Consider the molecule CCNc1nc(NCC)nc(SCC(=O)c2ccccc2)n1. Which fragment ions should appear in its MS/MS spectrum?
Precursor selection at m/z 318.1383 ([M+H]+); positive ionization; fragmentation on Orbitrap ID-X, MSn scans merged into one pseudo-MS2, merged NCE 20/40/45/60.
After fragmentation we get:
  (51.0229;68)
  (68.0242;30)
  (71.0603;9)
  (77.0385;77)
  (91.0543;6)
  (95.0491;39)
  (105.0334;83)
  (105.0443;12)
  (124.0869;11)
  (212.0966;10)
  (213.1044;10)
  (318.1383;100)
